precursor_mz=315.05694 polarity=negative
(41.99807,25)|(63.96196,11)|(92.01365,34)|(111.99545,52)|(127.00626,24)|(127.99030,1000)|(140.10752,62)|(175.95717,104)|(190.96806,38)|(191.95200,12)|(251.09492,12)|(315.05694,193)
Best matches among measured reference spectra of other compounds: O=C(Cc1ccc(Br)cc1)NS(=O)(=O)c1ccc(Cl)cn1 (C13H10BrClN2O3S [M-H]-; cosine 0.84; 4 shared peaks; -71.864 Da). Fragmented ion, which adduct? [M-H]-. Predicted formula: C13H17ClN2O3S. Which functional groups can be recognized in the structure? amide, sulfonamide, pyridine, aryl chloride. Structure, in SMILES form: CC1(C)CCCC1C(=O)NS(=O)(=O)c1cncc(Cl)c1. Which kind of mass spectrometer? Orbitrap ID-X. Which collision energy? NCE 45.
